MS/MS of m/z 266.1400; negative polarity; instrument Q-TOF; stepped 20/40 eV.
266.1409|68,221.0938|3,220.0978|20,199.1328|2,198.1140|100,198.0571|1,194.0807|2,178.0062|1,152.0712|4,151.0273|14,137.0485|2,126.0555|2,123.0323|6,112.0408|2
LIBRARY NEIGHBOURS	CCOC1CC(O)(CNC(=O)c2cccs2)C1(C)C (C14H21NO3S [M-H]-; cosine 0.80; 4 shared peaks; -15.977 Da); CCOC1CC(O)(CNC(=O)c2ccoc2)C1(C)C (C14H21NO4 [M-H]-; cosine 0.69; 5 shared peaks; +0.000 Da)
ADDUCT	[M-H]-
CANDIDATE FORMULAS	C14H21NO4 (+0.8 ppm), C15H17N5 (-4.2 ppm), C8H22N5O3P (+4.7 ppm), C7H18FN7O3 (+6.6 ppm); 12 CHNOPSFCl formulas within 10 ppm
FORMULA	C14H21NO4
NEUTRAL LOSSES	C2H6O (ethanol) to 220.0978
SMILES	c1ccoc1C(=O)NCC1(O)CC(OCC)C1(C)C
